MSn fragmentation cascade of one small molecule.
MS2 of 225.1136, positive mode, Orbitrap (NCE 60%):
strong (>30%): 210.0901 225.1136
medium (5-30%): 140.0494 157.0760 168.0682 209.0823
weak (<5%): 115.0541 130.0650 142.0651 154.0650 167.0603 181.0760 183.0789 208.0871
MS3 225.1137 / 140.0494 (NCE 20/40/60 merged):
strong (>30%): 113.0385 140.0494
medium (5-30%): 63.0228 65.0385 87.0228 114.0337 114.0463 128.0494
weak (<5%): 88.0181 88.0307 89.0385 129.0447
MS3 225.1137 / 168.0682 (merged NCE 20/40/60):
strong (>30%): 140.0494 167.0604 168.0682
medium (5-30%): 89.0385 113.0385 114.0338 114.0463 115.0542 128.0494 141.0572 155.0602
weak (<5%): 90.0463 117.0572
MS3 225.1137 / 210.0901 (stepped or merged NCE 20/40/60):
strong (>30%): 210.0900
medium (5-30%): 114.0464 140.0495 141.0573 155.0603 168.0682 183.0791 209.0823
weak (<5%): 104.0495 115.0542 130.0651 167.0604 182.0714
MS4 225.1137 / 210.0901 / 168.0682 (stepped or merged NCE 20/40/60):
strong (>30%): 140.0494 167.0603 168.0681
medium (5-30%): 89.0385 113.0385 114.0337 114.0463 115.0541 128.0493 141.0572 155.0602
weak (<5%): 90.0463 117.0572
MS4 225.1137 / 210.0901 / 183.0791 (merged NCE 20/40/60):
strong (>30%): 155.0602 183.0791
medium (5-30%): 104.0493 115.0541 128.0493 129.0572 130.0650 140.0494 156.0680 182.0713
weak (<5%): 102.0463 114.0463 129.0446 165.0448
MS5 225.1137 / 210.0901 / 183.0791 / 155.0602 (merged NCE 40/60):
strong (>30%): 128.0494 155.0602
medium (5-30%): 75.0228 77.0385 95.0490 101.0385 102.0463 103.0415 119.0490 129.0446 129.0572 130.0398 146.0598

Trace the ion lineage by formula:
C13H13N4+, minus CH3 gives C12H10N4+, minus CH2N2 gives C11H8N2+
C13H13N4+, minus CH3 gives C12H10N4+, minus CHN gives C11H9N3+, minus CH2N gives C10H7N2+
Question: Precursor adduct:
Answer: [M+H]+
Question: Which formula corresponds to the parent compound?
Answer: C13H12N4
Question: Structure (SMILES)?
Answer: Cn1c(N)nc2ncc(-c3ccccc3)cc21
Question: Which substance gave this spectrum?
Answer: PhIP
